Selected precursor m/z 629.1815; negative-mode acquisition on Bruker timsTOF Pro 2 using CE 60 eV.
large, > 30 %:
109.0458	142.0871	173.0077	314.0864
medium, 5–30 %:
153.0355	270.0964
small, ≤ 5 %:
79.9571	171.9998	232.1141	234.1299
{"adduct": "[2M-H]-", "neutral_mass": "315.0941", "formula": "C14H18FNO4S", "fragments": "314.0864 C14H17FNO4S-, 270.0964 C13H17FNO2S-, 173.0077 C7H6FO2S-, 171.9998 C7H5FO2S-, 142.0871 C7H12NO2-, 109.0458 C7H6F-", "smiles": "S(=O)(=O)(Cc1cccc(F)c1)N1CCCC(C)C1C(=O)O"}
